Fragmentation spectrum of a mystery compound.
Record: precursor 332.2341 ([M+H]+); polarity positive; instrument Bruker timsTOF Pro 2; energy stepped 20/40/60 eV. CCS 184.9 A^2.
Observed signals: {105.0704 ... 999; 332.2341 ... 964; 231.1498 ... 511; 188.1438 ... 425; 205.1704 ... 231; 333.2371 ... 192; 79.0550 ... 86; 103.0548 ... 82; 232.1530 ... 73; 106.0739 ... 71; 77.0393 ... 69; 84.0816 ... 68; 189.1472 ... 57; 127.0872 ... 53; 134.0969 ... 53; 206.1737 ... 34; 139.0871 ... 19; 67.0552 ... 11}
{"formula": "C19H29N3O2", "smiles": "O=C(NCC1CCCN1CCc1ccccc1)NCC1(O)CCC1"}
